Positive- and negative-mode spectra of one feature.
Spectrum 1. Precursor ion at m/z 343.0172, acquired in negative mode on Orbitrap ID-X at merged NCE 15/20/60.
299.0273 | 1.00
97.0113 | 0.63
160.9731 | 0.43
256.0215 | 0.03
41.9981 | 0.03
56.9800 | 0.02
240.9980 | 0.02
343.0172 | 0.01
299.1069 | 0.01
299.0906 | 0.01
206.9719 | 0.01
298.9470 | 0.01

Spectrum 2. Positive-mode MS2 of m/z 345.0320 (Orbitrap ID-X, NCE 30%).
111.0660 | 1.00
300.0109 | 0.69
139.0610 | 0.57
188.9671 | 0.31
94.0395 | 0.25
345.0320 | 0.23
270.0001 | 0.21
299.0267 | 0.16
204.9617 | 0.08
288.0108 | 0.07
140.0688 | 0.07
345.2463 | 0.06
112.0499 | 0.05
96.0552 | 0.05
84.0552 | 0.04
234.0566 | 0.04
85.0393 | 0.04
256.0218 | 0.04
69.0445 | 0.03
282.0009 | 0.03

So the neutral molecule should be 344.0245 from 343.0172 as [M-H]-; 344.0247 from 345.0320 as [M+H]+.
- Molecular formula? C11H12N4O5S2
- Annotate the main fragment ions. from the [M-H]- precursor, 299.0273 C10H11N4O3S2-, 160.9731 C5H5O2S2-, 97.0113 C5H5S-
- Write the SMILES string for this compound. Cc1cc(S(=O)(=O)Nc2cnn(CC(N)=O)c2)sc1C(=O)O
- What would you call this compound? 5-{[1-(carbamoylmethyl)-1H-pyrazol-4-yl]sulfamoyl}-3-methylthiophene-2-carboxylic acid
